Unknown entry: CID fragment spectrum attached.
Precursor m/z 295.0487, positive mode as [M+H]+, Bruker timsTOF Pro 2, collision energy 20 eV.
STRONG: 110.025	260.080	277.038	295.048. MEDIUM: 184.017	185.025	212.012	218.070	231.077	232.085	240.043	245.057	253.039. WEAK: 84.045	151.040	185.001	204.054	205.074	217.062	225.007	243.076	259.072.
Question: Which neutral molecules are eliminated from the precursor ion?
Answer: H2O (water) to 277.038, Cl (a chlorine radical) to 260.080
Question: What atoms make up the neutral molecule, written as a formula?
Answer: C13H11ClN2O4
Question: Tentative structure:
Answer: Cc1cc(C(=O)Nc2cc3c(cc2Cl)OCCO3)no1
